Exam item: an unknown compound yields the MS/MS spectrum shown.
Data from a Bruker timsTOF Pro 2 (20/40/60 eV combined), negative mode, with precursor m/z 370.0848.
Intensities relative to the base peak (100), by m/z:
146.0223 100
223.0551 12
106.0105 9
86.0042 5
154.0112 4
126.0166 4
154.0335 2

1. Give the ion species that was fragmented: [M-H]-
2. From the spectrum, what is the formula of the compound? C16H16F3N3O2S
3. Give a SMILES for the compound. CN(CC(=O)NCc1cccs1)CC(=O)Nc1ccc(F)c(F)c1F
4. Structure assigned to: 2-[methyl({[(2,3,4-trifluorophenyl)carbamoyl]methyl})amino]-N-[(thiophen-2-yl)methyl]acetamide
